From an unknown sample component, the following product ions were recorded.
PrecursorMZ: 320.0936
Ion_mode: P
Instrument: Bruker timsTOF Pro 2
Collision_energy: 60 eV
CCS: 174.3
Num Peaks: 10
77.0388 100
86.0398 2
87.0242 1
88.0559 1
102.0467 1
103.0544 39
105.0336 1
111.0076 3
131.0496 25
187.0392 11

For [M+H]+ the neutral molecule weighs 320.0936 - 1.0073 = 319.0863.
Accurate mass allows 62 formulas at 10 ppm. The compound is C16H14FNO5 (+2.3 ppm, 10 rings plus double bonds).
Sub-formulas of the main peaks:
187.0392 C11H7O3+, loss of C5H8FNO2
131.0496 C9H7O+, loss of C7H8FNO4
111.0076 C5H3O3+, loss of C11H12FNO2
77.0388 C6H5+, loss of C10H10FNO5; phenyl
The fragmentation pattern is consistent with O=C(c1ccc(Oc2ccccc2)o1)N1CCC(F)(C(=O)O)C1, formula C16H14FNO5.
